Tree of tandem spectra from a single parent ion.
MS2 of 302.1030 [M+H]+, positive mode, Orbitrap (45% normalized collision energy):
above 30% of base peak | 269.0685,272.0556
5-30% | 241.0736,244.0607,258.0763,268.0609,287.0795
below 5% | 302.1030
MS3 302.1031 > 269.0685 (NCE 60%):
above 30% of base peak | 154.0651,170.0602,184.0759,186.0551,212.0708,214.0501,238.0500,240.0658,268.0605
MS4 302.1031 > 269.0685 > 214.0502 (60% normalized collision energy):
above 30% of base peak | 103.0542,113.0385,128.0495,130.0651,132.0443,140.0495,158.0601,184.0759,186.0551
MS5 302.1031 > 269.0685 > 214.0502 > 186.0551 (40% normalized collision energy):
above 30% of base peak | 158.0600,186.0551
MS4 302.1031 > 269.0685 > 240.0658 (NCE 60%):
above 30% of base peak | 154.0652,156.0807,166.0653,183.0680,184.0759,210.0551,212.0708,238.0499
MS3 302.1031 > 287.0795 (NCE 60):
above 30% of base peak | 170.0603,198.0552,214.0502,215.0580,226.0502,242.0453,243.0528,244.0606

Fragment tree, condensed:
C16H16NO5+ -(CH5O)-> C15H11NO4+ -(CHO)-> C14H10NO3+
C16H16NO5+ -(CH3)-> C15H13NO5+
State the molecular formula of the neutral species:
C16H15NO5
Into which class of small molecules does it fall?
Organoheterocyclic compounds > Quinolines and derivatives > Benzoquinolines
Report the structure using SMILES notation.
COc1cc2c(c(O)c1OC)c(=O)c1cccc(O)c1n2C
Which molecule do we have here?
1,5-dihydroxy-2,3-dimethoxy-10-methyl-9-acridone
Source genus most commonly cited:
Glycosmis
